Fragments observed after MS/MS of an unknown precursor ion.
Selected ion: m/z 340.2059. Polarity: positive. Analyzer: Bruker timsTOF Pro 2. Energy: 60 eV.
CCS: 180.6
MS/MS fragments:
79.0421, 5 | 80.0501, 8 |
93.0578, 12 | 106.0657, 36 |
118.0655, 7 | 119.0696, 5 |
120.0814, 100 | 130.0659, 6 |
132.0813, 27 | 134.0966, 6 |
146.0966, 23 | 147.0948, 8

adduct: [M+H]+
formula: C17H29N3O2S
smiles: CCCN(CCC)S(=O)(=O)N1CCCC(c2ccncc2)CC1
